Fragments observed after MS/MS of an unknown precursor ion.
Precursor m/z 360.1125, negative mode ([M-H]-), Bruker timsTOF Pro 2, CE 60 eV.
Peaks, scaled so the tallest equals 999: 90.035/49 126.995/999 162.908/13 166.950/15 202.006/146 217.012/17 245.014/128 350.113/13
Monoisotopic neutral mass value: 361.1193. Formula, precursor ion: C18H19ClN3O3-. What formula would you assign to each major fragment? 245.014 C12H6ClN2O2-; 202.006 C11H5ClNO-; 126.995 C6H4ClO-. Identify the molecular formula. C18H20ClN3O3. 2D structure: CC1CN(C(=O)Nc2ccnc(Oc3ccccc3Cl)c2)CC(C)O1.
